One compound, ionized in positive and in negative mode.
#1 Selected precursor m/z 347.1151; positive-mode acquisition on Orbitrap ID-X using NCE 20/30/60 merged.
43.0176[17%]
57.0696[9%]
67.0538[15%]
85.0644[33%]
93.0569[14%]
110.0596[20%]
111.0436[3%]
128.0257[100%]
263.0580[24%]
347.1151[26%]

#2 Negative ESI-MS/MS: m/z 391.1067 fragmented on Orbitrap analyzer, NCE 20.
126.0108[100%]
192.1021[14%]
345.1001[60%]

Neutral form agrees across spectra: 346.1078 from 347.1151 as [M+H]+; 346.1085 from 391.1067 as [M+HCOO]-.
Q: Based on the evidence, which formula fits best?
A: C18H19ClN2O3
Q: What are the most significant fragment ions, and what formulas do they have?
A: from the [M+H]+ precursor, 263.0580 C13H12ClN2O2+, 128.0257 C6H7ClN+, 110.0596 C6H8NO+, 85.0644 C5H9O+, 43.0176 C2H3O+
Q: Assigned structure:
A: O=C(Nc1ccc(Cl)cc1)Nc1cccc(OCC2CCCO2)c1
